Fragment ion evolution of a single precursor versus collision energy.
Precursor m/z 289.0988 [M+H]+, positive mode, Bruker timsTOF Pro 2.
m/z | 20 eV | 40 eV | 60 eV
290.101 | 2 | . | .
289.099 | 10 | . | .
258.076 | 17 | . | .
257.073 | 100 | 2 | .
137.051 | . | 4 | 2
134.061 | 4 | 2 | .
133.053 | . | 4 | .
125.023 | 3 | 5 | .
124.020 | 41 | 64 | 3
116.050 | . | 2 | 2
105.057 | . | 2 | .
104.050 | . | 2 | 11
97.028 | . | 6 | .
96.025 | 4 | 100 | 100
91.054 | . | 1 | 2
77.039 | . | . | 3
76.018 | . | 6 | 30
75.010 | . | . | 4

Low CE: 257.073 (C14H10FN2O2+) most intense. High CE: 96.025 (C5H3FN+) most intense.
FORMULA	C15H13FN2O3
SMILES	COC(=O)c1ccccc1N(C)C(=O)c1cncc(F)c1
